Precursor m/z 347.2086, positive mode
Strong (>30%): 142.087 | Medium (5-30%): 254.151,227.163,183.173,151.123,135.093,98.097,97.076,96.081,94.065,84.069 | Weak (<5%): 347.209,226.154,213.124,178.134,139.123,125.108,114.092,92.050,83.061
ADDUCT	[M+H]+
CANDIDATE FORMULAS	C18H26N4O3 (+2.4 ppm), C18H34O2S2 (+3.8 ppm), C13H24F2N8O (-8.1 ppm); 26 CHNOPSFCl formulas within 10 ppm
FORMULA	C18H26N4O3
FRAGMENTS	254.151 C12H20N3O3+, 142.087 C7H12NO2+, 98.097 C6H12N+, 94.065 C6H8N+, 84.069 C4H8N2+
SMILES	O=C(O)CN1CCCCC(N2CCN(Cc3cccnc3)CC2)C1=O
INSTRUMENT	Bruker timsTOF Pro 2
COLLISION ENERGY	40 eV
CCS	172.9
